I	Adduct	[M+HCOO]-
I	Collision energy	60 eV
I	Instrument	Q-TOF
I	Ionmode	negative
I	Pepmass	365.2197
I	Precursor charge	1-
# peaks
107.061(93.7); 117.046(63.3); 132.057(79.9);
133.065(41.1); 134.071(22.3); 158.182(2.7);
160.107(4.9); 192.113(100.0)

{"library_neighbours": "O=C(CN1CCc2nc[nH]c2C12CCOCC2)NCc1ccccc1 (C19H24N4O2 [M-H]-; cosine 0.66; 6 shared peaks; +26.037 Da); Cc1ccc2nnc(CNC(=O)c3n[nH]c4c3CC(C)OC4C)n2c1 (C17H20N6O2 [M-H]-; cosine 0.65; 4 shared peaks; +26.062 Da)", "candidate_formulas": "C17H28N4O2 (+0.8 ppm), C15H27F3N4 (+8.5 ppm), C14H32N4O2S (-9.7 ppm); 13 CHNOPSFCl formulas within 10 ppm", "formula": "C17H28N4O2", "fragments": "192.113 C10H14N3O-; 134.071 C7H8N3-; 132.057 C7H6N3-; 117.046 C7H5N2-; 107.061 C6H7N2-", "rdbe": "6", "groups": "amide, tertiary amine, imidazole", "name": "N-(2,2-dimethylpropyl)-2-{3,5,6,7-tetrahydrospiro[imidazo[4,5-c]pyridine-4,4'-oxan]-5-yl}acetamide", "smiles": "CC(C)(C)CNC(=O)CN1CCc2nc[nH]c2C12CCOCC2"}
